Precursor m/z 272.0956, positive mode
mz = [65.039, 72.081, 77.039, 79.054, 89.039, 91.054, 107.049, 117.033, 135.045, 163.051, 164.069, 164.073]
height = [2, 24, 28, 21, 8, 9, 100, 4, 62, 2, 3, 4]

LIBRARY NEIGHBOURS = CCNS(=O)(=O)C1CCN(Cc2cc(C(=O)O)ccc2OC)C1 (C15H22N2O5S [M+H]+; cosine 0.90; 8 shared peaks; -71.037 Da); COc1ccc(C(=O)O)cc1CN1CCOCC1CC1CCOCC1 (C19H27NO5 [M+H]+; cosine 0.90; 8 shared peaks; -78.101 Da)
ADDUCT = [M+H]+
FORMULA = C12H17NO4S
SMILES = CCN(CC)S(=O)(=O)c1cc(C(=O)O)ccc1C
NAME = 3-(diethylsulfamoyl)-4-methylbenzoic acid
INSTRUMENT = Bruker timsTOF Pro 2
COLLISION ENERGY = 40 eV
CCS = 155.6
